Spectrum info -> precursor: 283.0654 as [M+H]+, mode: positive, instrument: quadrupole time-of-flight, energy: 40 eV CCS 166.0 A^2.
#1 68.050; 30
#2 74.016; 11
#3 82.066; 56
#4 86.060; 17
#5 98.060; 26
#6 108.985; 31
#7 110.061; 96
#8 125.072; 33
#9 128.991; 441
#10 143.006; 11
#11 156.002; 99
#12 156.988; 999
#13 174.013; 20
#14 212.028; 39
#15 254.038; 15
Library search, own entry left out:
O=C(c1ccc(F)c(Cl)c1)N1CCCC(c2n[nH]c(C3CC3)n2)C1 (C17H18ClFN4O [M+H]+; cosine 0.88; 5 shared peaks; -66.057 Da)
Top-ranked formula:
C13H12ClFN2O2
Assigned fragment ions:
156.002 C7H4ClFN+, 128.991 C6H3ClF+, 82.066 C5H8N+
What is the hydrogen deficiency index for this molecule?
8
2D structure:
Cc1noc(C)c1CNC(=O)c1ccc(Cl)c(F)c1
